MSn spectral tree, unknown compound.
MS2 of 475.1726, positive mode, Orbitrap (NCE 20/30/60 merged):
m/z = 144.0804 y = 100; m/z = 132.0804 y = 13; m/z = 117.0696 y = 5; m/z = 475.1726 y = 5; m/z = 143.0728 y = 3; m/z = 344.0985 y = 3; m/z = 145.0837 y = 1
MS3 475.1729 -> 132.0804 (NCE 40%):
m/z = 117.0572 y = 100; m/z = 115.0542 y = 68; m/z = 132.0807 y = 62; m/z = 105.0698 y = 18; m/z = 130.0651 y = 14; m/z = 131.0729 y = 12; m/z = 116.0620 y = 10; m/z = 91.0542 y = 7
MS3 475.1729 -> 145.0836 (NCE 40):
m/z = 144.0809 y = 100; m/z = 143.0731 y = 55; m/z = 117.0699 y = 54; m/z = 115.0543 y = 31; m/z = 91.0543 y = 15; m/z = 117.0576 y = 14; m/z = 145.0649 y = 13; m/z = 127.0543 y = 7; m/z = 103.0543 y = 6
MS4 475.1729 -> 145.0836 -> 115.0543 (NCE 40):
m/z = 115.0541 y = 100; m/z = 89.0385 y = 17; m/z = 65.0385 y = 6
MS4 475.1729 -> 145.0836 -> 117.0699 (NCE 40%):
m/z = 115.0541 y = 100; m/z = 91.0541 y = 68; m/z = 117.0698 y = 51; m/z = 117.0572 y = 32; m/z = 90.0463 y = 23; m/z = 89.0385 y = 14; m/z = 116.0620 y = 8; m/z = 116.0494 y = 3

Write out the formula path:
C24H31N2O4S2+ -(C15H21NO4S2)-> C9H10N+
{"adduct": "[M+H]+", "formula": "C24H30N2O4S2", "smiles": "CC(C)(C)c1ccc(S(=O)(=O)C2CS(=O)(=O)CC2NCCc2c[nH]c3ccccc23)cc1"}
